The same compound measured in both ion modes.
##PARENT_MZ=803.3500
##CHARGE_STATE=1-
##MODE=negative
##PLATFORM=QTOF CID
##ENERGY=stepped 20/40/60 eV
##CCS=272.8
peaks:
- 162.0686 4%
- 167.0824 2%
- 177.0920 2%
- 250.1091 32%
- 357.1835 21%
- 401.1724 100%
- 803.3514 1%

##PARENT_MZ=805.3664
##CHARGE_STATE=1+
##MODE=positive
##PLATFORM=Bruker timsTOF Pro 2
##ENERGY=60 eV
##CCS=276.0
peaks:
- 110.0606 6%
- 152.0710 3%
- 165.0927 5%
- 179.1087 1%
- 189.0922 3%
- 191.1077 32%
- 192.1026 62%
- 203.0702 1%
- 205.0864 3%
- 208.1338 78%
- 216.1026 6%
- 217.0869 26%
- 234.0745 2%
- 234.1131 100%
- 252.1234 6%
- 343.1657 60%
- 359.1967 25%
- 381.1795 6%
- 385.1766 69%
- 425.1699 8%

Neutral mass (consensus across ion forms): 402.1786 from 803.3500 as [2M-H]-; 402.1796 from 805.3664 as [2M+H]+
FORMULA	C21H26N2O6
FRAGMENTS	from the [2M+H]+ precursor, 385.1766 C21H25N2O5+; 343.1657 C19H23N2O4+; 234.1131 C13H16NO3+; 208.1338 C12H18NO2+; 192.1026 C11H14NO2+
SMILES	COc1cc2c(cc1OC)C(CC(=O)O)N(C(=O)CCc1c(C)noc1C)CC2
